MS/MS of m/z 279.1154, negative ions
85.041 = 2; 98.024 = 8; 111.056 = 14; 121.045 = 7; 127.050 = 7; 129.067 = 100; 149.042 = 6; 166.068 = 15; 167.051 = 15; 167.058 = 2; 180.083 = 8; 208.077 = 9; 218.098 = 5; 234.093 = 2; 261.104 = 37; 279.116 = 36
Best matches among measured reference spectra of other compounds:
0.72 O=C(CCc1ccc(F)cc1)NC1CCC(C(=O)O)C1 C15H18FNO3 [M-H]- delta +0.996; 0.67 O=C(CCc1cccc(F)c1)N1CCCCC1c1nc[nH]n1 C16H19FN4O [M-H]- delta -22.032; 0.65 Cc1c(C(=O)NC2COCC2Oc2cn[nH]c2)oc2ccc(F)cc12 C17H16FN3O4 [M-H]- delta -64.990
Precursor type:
[M-H]-
Composition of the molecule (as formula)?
C14H17FN2O3
Fragment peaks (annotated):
261.104 C14H14FN2O2-, 180.083 C10H11FNO-, 166.068 C9H9FNO-, 129.067 C5H9N2O2-, 111.056 C5H7N2O-
Compound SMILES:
NC(=O)C1CC(O)CN1C(=O)CCc1ccc(F)cc1
Which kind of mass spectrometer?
Bruker timsTOF Pro 2
Energy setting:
stepped 20/40/60 eV
Collision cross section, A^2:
164.1
